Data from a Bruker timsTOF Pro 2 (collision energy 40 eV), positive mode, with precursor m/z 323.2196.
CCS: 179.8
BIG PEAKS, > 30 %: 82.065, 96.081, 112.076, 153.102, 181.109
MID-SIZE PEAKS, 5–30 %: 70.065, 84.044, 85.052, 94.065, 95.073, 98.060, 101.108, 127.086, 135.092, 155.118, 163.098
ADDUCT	[M+H]+
PRECURSOR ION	C15H27N6O2+
FRAGMENTS	181.109 C8H13N4O+; 112.076 C6H10NO+; 96.081 C6H10N+
FORMULA	C15H26N6O2
SMILES	CN1CCN(C(=O)CCN2CCC(O)(Cn3ccnn3)C2)CC1
